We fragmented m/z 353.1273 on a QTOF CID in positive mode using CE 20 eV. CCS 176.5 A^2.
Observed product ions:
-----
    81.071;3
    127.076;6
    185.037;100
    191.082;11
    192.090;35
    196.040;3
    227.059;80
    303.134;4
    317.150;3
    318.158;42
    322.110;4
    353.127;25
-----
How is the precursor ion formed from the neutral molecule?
[M+H]+
Write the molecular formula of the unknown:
C17H21ClN2O4
What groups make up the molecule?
methoxy; benzene ring; aryl chloride
Report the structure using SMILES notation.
C1(c2nc(Cc3ccc(OC)c(OC)c3Cl)no2)CCOC(C)C1
